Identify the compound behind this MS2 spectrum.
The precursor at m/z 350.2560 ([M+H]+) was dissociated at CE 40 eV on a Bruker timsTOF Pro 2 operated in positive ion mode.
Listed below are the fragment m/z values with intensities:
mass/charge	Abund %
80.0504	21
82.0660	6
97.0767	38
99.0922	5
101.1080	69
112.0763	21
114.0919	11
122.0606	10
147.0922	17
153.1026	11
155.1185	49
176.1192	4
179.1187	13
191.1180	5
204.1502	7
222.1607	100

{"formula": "C18H31N5O2", "groups": "amide; methoxy; tertiary amine; piperazine; pyrrolidine; imidazole", "smiles": "COC1CC(c2nc(C)c(C)[nH]2)N(CCC(=O)N2CCN(C)CC2)C1", "name": "3-[(2S,4R)-2-(4,5-dimethyl-1H-imidazol-2-yl)-4-methoxypyrrolidin-1-yl]-1-(4-methylpiperazin-1-yl)propan-1-one"}
